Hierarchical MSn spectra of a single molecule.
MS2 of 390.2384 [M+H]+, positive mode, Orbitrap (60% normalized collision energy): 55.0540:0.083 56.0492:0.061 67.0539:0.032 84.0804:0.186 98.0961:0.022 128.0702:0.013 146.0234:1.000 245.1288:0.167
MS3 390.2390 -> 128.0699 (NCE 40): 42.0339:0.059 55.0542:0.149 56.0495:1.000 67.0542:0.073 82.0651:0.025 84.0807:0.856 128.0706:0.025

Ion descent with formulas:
C21H32N3O4+ -(C15H22N2O2)-> C6H10NO2+
Question: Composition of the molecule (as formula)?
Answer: C21H31N3O4
Question: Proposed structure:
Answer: O=C(Nc1ccc(C(=O)N2CCCCCC2)cc1)N1CCC(OCCO)CC1
